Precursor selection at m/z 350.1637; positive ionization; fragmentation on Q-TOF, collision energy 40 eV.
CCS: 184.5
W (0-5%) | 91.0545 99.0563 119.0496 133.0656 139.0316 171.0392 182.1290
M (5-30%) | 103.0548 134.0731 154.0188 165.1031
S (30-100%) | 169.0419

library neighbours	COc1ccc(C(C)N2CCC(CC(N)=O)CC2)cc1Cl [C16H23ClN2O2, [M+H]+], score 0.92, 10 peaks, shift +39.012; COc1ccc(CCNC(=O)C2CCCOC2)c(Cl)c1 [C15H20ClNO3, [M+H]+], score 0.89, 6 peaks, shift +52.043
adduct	[M+H]+
neutral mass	349.1557
formula	C18H24ClN3O2
fragments	169.0419 C9H10ClO+; 165.1031 C9H13N2O+; 103.0548 C8H7+
groups	methoxy, secondary amine, benzene ring, aryl chloride
smiles	COc1ccc(C(C)NC2CCC(Cc3nnc(C)o3)C2)cc1Cl
